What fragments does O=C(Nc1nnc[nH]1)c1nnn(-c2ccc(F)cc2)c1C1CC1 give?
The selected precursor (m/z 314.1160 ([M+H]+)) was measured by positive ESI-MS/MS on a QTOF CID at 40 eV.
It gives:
major: m/z 111.031 / 147.061 / 148.057 / 162.072 / 174.072
moderate: m/z 95.031 / 122.040 / 127.055 / 146.040 / 146.053 / 154.065 / 161.064 / 172.056 / 173.061 / 201.059 / 202.067
CCS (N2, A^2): 175.5
